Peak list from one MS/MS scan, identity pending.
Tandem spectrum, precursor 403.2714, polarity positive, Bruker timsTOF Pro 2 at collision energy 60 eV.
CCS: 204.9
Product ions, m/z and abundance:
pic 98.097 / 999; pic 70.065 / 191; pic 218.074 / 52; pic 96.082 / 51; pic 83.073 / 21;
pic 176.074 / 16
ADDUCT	[M+H]+
NEUTRAL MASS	402.2631
FRAGMENTS	98.097 C6H12N+; 96.082 C6H10N+; 70.065 C4H8N+
FORMULA	C22H34N4O3
RDBE	8
GROUPS	amide, tertiary amine, benzene ring, piperidine
SMILES	Cc1ccc(NC(=O)COC2CCN(C)CC2)cc1NC(=O)CN1CCCCC1
